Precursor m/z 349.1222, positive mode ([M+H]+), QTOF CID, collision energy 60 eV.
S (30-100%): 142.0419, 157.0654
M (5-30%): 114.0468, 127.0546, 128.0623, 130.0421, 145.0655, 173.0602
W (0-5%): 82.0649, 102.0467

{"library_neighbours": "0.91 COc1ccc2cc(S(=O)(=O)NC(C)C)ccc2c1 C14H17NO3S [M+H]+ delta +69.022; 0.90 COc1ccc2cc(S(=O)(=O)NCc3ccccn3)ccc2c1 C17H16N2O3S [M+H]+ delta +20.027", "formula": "C17H20N2O4S", "smiles": "O(C)c1ccc2cc(S(=O)(=O)N3CCC(C(N)=O)CC3)ccc2c1"}
